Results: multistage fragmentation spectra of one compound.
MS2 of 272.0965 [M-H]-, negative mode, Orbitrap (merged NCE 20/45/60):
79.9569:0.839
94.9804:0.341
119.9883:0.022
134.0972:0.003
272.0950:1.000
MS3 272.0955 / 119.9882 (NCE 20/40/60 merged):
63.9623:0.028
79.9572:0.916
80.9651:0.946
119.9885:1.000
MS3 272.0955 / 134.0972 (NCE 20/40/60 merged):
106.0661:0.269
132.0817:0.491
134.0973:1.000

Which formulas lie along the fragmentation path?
C12H18NO4S-, minus C9H14NO gives C3H4O3S-
C12H18NO4S-, minus C3H6O4S gives C9H12N-
formula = C12H19NO4S
class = Benzenoids > Benzene and substituted derivatives > Toluenes
smiles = CCN(CC(O)CS(=O)(=O)O)c1cccc(C)c1
